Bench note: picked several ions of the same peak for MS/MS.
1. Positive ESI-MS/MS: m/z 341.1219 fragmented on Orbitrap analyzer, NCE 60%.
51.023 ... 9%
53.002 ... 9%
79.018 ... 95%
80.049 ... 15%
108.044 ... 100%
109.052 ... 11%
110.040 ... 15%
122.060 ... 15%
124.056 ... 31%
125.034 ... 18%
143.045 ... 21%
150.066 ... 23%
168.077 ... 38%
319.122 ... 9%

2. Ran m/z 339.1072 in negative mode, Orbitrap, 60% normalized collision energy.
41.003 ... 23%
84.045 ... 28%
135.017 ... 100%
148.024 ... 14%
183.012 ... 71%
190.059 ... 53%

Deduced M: 340.1146 from 341.1219 as [M+H]+; 340.1145 from 339.1072 as [M-H]-.
formula	C15H15F3N4O2
fragments	from the [M+H]+ precursor, 150.066 C7H8N3O+, 122.060 C7H8NO+, 108.044 C6H6NO+, 80.049 C5H6N+, 79.018 C5H3O+
smiles	O=C(CCc1ccc(=O)[nH]c1)N1CCn2nc(C(F)(F)F)cc2C1
